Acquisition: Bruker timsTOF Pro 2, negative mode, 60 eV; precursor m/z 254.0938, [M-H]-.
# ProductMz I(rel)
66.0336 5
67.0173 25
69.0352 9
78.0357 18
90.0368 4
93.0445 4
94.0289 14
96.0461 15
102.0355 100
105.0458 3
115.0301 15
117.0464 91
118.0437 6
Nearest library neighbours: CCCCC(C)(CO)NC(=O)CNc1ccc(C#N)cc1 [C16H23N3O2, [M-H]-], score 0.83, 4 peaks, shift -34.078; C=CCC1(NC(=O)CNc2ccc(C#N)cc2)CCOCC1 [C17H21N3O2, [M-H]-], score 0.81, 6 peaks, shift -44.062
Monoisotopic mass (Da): 255.1008
Which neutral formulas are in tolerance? C14H13N3O2 (+1.2 ppm), C11H17ClF3N (+3.6 ppm), C6H18ClN7S (-8.7 ppm), C8H18ClN3O4 (+9.8 ppm); 17 CHNOPSFCl formulas within 10 ppm
Which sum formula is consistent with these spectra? C14H13N3O2
Key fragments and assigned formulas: 117.0464 C7H5N2-; 115.0301 C7H3N2-; 102.0355 C7H4N-; 96.0461 C5H6NO-; 94.0289 C5H4NO-; 78.0357 C5H4N-; 69.0352 C4H5O-; 67.0173 C4H3O-
Unsaturation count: 10
Annotated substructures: amide, aniline nitrogen, nitrile, benzene ring, furan
Structure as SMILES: O=C(CNc1cccc(C#N)c1)NCc1ccco1
Structure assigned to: 2-[(3-cyanophenyl)amino]-N-[(furan-2-yl)methyl]acetamide
